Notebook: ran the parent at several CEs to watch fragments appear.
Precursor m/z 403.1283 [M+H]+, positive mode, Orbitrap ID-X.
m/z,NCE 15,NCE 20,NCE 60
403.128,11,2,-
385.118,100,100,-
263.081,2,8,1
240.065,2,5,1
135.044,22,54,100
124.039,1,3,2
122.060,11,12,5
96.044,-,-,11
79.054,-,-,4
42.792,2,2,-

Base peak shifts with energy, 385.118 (C23H17N2O4+) first, then 135.044 (C8H7O2+) at the top of the ramp.
Give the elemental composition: C23H18N2O5
Structure, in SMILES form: O=C(CC1(O)C(=O)N(Cc2ccc3c(c2)OCO3)c2ccccc21)c1ccccn1
